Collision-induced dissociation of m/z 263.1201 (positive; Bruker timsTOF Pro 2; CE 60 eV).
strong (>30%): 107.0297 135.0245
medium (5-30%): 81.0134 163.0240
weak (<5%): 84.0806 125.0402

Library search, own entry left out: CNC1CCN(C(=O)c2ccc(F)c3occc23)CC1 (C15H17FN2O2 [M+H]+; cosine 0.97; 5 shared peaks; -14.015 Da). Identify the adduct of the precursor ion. [M+H]+. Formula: C14H15FN2O2. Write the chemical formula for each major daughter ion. 135.0245 C8H4FO+; 107.0297 C7H4F+. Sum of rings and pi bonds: 8. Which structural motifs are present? amide; secondary amine; benzene ring; pyrrolidine; furan; aryl fluoride. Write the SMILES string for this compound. O=C(NCC1CCCN1)c1ccc(F)c2occc12.
